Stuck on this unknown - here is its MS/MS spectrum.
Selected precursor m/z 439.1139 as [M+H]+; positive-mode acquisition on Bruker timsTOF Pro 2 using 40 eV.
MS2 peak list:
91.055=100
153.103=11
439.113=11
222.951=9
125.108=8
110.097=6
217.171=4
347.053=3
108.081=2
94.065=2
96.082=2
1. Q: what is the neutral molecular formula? C22H23BrN4O
2. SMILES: O=C(c1c[nH]c2ncc(Br)cc12)N1CCC2(CCN(Cc3ccccc3)C2)C1
